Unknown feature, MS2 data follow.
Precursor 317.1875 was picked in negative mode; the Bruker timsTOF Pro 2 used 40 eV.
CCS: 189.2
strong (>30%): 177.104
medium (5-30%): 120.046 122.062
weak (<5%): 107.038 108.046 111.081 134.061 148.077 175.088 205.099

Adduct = [M-H]-
Neutral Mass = 318.1943
Formula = C18H26N2O3
Rdbe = 7
Smiles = O=C(C(O)C1CCCCC1)N1CCN(c2cccc(O)c2)CC1
